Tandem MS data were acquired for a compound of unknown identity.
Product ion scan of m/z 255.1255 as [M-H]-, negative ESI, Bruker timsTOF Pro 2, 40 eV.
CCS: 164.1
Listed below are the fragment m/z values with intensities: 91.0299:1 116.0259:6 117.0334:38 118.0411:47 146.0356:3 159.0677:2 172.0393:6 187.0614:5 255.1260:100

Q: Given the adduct [M-H]-, what is the neutral mass? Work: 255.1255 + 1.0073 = 256.1328 Da.
Mass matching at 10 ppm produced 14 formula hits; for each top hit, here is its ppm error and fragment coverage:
C14H16N4O +1.4 ppm, 100%
C11H17FN4O2 -3.0 ppm, 80%
C12H21N2O2P -5.0 ppm, 44%
C9H16F4N4 +6.5 ppm, 42%
C7H13FN10 +7.4 ppm, 94%
Record: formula C14H16N4O; mass accuracy +1.4 ppm; RDBE 9; chosen by fragment support.
Fragment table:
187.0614 C9H7N4O-, loss of C5H8
172.0393 C8H4N4O-, loss of C6H11
118.0411 C6H4N3-, loss of C8H11NO
116.0259 C6H2N3-, loss of C8H13NO
For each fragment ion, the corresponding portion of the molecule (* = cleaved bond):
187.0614 *CN(C*)C(=O)c1ccc2nc[nH]c2n1
118.0411 *c1ccc2nc[nH]c2n1
116.0259 *c1ccc2nc[nH]c2n1
The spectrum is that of 2-{3H-imidazo[4,5-b]pyridine-5-carbonyl}-octahydrocyclopenta[c]pyrrole, C14H16N4O, SMILES O=C(c1ccc2nc[nH]c2n1)N1CC2CCCC2C1.
